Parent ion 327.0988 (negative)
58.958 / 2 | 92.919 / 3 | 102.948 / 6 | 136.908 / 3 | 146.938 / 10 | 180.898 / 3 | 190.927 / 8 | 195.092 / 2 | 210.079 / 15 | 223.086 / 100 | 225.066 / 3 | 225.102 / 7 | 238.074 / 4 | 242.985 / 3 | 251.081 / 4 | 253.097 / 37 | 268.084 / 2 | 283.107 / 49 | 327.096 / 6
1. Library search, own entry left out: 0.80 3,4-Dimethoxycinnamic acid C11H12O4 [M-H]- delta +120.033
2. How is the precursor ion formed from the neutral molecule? [M-H]-
3. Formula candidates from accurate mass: C17H16N2O5 (+0.5 ppm), C18H20N2S2 (-2.2 ppm), C20H21ClS (+2.5 ppm), C12H25ClN2O2S2 (+4.5 ppm); 32 CHNOPSFCl formulas within 5 ppm
4. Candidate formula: C17H16N2O5
5. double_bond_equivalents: 11
6. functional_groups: carboxylic acid; methoxy; benzene ring; pyridine
7. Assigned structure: COc1cc2nc(O)c3c(C)nc(C)c(C(=O)O)c3c2cc1OC
8. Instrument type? Orbitrap ID-X
9. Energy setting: NCE 15/20/60 merged
